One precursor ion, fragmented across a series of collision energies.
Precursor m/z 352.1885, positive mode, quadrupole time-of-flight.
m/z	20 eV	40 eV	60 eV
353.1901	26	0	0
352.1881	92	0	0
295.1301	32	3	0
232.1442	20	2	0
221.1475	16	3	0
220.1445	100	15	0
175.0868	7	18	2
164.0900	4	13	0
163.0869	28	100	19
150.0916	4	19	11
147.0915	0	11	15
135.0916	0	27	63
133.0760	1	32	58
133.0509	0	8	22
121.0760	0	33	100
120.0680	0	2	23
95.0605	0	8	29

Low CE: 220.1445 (C12H18N3O+) most intense. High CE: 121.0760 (C7H9N2+) most intense.
ADDUCT: [M+H]+
FRAGMENTS: 295.1301 C15H15N6O+, 232.1442 C13H18N3O+, 220.1445 C12H18N3O+, 175.0868 C10H11N2O+, 163.0869 C9H11N2O+, 150.0916 C9H12NO+, 147.0915 C9H11N2+, 135.0916 C8H11N2+
FORMULA: C18H21N7O
SMILES: Cn1ccnc1C1C(CNc2nccc(C#N)n2)CCC(=O)N1C1CC1
